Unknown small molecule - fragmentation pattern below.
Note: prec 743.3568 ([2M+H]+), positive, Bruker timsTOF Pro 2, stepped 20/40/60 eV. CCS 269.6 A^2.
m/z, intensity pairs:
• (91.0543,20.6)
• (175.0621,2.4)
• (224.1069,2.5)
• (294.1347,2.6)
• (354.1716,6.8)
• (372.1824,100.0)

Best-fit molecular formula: C22H21N5O
Groups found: amide; benzene ring; pyrimidine
Annotation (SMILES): c1c(C)cccc1N(Cc1ccccc1)C(=O)c1nc2nc(C)cc(C)n2n1
